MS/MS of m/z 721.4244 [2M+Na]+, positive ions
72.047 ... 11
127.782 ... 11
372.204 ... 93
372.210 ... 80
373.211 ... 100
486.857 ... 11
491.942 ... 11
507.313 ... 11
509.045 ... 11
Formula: C19H28FN3O2
Rdbe: 7
Smiles: CC(C)(CNC(=O)N(Cc1ccccc1F)C1CC1)N1CCOCC1
Name: 3-cyclopropyl-3-[(2-fluorophenyl)methyl]-1-[2-methyl-2-(morpholin-4-yl)propyl]urea
Instrument: Bruker timsTOF Pro 2
Collision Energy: 60 eV
Ccs: 261.9
